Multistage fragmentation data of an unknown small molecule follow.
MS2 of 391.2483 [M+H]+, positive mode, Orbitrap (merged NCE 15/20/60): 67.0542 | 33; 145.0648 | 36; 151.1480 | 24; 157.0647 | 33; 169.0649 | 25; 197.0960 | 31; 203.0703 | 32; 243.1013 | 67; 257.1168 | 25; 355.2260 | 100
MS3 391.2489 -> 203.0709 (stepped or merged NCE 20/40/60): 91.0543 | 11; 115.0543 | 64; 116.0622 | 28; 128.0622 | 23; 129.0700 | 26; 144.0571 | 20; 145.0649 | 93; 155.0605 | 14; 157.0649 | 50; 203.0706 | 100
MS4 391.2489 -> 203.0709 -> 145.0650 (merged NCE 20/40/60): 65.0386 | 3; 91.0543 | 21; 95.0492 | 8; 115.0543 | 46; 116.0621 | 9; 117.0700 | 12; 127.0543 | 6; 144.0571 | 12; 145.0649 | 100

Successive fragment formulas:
C23H35O5+ -(C11H24O2)-> C12H11O3+ -(C2H2O2)-> C10H9O+
From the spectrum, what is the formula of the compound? C23H34O5. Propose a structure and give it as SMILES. CCCCCC(O)CCC1C(O)CC2Cc3c(cccc3OCC(=O)O)CC21. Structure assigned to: Treprostinil.
